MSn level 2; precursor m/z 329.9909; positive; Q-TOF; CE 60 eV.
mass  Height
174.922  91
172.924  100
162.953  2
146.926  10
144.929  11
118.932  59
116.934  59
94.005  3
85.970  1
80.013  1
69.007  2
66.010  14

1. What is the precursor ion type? [M+H]+
2. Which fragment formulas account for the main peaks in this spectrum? 172.924 C5H2BrO2+, 144.929 C4H2BrO+, 116.934 C3H2Br+
3. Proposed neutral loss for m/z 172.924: C6H11N3S
4. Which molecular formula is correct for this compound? C11H12BrN3O2S
5. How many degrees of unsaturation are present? 7
6. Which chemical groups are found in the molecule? amide, furan, aryl bromide
7. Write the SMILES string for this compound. n1nc(CCCC)sc1NC(=O)c1ccc(Br)o1
